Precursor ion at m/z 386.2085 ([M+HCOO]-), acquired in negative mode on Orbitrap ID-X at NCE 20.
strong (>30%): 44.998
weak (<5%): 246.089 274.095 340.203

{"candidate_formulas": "C20H27N3O2 (-0.1 ppm), C17H28FN3O3 (-3.4 ppm), C15H27F4N3O (+3.7 ppm), C13H24FN9O (+4.4 ppm); 14 CHNOPSFCl formulas within 5 ppm", "formula": "C20H27N3O2", "neutral_losses": "CH2O2 (formic acid from the adduct) to 340.203", "rdbe": "9", "smiles": "CC1(CNC(=O)N2CC(=O)NC3CCCCC32)Cc2ccccc2C1", "name": "N-[(2-methyl-2,3-dihydro-1H-inden-2-yl)methyl]-3-oxo-decahydroquinoxaline-1-carboxamide"}
